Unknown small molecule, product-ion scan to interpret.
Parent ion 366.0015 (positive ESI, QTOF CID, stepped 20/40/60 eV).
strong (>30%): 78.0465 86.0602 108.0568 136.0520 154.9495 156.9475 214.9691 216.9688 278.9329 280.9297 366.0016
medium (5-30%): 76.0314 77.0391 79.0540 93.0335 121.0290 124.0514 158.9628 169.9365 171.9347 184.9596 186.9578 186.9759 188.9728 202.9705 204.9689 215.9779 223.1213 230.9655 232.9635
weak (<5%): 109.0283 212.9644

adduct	[M+H]+
neutral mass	364.9933
precursor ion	C12H17BrNO5S+
fragments	278.9329 C8H8BrO4S+, 214.9691 C8H8BrO2+, 136.0520 C8H8O2+, 108.0568 C7H8O+, 86.0602 C4H8NO+
neutral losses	C4H9NO (morpholine) to 278.9329
diagnostic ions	77.0391 = phenyl
formula	C12H16BrNO5S
rdbe	5
groups	methoxy, sulfonamide, benzene ring, morpholine, aryl bromide
smiles	COc1cc(S(=O)(=O)N2CCOCC2)c(OC)cc1Br
name	4-(4-bromo-2,5-dimethoxybenzenesulfonyl)morpholine
